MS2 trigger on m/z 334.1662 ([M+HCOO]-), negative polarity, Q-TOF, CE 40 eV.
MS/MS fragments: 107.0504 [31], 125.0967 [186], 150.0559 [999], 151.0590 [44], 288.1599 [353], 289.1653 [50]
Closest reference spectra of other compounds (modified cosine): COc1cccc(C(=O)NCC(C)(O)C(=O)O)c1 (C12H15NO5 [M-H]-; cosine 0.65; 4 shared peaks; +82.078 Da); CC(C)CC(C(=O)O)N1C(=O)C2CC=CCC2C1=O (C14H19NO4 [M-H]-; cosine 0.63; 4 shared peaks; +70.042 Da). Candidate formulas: C17H23NO3 (+0.7 ppm), C11H24N5O2P (+4.3 ppm), C15H20FN5 (-7.9 ppm), C13H19N7O (+10.0 ppm); 12 CHNOPSFCl formulas within 10 ppm. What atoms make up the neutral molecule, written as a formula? C17H23NO3. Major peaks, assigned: 288.1599 C17H22NO3-, 150.0559 C8H8NO2-, 125.0967 C8H13O-, 107.0504 C7H7O-. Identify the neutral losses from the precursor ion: CH2O2 (formic acid from the adduct) to 288.1599. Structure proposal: COc1cccc(C(=O)NCCC2(O)CC3CCC2C3)c1.
